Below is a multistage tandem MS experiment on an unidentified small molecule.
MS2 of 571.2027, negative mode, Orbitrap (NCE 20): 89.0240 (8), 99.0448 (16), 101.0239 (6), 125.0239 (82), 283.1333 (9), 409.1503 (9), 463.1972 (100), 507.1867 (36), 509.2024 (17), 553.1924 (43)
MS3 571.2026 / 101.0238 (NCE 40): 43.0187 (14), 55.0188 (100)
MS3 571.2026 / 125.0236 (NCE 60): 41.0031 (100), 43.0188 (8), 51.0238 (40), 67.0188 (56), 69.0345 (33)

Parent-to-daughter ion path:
C26H35O14-, minus C22H30O11 gives C4H5O3-
C26H35O14-, minus C20H30O11 gives C6H5O3-
Adduct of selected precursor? [M-H]-. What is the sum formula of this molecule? C26H36O14. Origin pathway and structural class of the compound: Terpenoids > Triterpenoids > Quassinoids. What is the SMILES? C=C1C(O)C2(O)OCC34C(CC5C(C)=CC(OC6OC(CO)C(O)C(O)C6O)C(O)C5(C)C23)OC(=O)C(O)C14O. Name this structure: Eurycomanol 2-O-.
